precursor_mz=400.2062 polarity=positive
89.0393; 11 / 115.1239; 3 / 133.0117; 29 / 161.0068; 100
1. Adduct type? [M+H]+
2. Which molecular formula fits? C22H29N3O2S
3. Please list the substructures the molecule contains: amide, tertiary amine, benzene ring, piperidine, piperazine, thiophene
4. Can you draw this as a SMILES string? CCN1CCN(C(=O)CC2CCN(C(=O)c3csc4ccccc34)CC2)CC1
5. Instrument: Bruker timsTOF Pro 2
6. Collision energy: 60 eV
7. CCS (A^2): 189.0
